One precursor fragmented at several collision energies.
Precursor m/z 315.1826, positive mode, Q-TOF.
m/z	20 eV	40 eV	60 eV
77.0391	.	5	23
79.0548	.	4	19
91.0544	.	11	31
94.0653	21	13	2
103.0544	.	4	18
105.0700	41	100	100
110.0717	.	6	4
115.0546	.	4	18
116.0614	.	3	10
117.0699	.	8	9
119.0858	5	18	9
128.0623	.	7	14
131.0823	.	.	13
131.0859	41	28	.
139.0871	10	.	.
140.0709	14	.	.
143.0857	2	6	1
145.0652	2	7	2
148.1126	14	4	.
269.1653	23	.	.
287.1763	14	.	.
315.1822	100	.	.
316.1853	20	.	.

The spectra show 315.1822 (C17H23N4O2+) as the strongest signal at low energy, with 105.0700 (C8H9+) taking its place at high energy.
{"adduct": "[M+H]+", "fragments": "148.1126 C10H14N+; 131.0859 C10H11+; 128.0623 C10H8+; 119.0858 C9H11+; 116.0614 C9H8+; 115.0546 C9H7+; 105.0700 C8H9+; 103.0544 C8H7+", "formula": "C17H22N4O2", "smiles": "Cc1ccccc1CC(CO)NC(=O)Cn1cc(C2CC2)nn1"}
